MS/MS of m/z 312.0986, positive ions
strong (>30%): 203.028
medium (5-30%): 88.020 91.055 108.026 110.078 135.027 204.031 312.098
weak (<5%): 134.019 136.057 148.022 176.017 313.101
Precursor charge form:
[M+H]+
Formula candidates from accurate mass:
C13H14FN3O5 (-1.4 ppm), C9H10F5N7 (-1.5 ppm), C14H15F2N3OS (+3.0 ppm), C14H18FN3S2 (-4.2 ppm), C11H19F2N3OS2 (-7.8 ppm); 50 CHNOPSFCl formulas within 10 ppm
Write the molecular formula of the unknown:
C14H15F2N3OS
Interpreted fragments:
203.028 C10H7N2OS+, 108.026 C3H4F2NO+, 88.020 C3H3FNO+
Output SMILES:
O=C(Nc1ncc(-c2ccccc2)s1)N(CC)CC(F)F
Instrument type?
Bruker timsTOF Pro 2
Energy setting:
20/40/60 eV combined
CCS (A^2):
169.8
